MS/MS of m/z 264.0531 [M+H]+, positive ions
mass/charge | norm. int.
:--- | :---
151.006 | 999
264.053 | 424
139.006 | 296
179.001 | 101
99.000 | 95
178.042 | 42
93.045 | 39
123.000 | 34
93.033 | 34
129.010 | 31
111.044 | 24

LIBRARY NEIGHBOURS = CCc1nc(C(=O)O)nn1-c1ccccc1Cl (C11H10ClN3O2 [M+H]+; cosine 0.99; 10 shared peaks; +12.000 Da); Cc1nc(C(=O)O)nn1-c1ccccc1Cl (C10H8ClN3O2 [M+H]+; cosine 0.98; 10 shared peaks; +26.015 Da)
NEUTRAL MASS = 263.0462
FORMULA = C12H10ClN3O2
GROUPS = carboxylic acid, benzene ring, aryl chloride
SMILES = O=C(O)c1nc(C2CC2)n(-c2ccccc2Cl)n1
INSTRUMENT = Orbitrap ID-X
COLLISION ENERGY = NCE 45%
